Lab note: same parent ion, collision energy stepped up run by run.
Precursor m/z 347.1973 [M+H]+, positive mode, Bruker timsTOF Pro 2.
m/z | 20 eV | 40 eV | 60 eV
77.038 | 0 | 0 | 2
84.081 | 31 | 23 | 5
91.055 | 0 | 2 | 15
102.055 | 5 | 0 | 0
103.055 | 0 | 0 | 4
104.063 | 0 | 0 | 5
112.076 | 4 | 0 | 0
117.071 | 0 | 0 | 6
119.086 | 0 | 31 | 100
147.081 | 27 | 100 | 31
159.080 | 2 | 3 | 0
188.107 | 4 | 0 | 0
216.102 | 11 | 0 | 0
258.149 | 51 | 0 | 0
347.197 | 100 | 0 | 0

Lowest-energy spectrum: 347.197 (C19H27N2O4+) on top. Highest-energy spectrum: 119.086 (C9H11+) on top.
Question: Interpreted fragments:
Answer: 258.149 C16H20NO2+; 216.102 C13H14NO2+; 147.081 C10H11O+; 119.086 C9H11+; 91.055 C7H7+; 84.081 C5H10N+
Question: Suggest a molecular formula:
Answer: C19H26N2O4
Question: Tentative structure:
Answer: Cc1cc2c(cc1C)C(C(=O)N1CCC(N(C)CC(=O)O)CC1)CO2
